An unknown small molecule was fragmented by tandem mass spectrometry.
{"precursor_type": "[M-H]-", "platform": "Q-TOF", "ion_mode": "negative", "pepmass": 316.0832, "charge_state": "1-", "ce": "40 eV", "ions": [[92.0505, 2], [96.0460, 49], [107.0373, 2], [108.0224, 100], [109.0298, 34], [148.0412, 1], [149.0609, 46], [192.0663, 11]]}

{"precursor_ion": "C16H14NO6-", "fragments": "192.0663 C10H10NO3-; 149.0609 C9H9O2-; 109.0298 C6H5O2-; 108.0224 C6H4O2-; 96.0460 C5H6NO-", "formula": "C16H15NO6", "groups": "carboxylic acid; amide; benzene ring; furan", "smiles": "CC1Oc2ccccc2OC1C(=O)NCc1ccc(C(=O)O)o1"}
